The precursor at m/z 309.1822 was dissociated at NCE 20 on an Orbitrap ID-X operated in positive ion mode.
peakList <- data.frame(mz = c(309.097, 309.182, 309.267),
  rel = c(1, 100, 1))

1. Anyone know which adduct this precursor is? [M+H]+
2. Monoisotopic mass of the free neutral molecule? 308.1749
3. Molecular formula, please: C17H20N6
4. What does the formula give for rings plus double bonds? 11
